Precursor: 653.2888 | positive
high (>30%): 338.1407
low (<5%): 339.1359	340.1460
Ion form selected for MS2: [2M+Na]+. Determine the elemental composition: C15H25NO4S. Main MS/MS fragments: 338.1407 C15H25NNaO4S+. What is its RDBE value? 4. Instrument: Bruker timsTOF Pro 2. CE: 60 eV. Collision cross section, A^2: 259.4.
